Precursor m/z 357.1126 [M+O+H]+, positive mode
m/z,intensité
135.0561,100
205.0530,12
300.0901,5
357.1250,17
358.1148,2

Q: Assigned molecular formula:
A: C18H17ClN4O
Q: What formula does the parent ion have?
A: C18H18ClN4O2+
Q: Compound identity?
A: 5-{9-chloro-1H,2H,3H,4H-pyrazino[1,2-a]indole-2-carbonyl}-N-methylpyridin-2-amine
Q: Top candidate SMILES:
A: CNc1ccc(C(=O)N2CCn3c(cc4c(Cl)cccc43)C2)cn1
Q: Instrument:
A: Bruker timsTOF Pro 2
Q: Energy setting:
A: 20 eV
Q: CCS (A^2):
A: 190.3
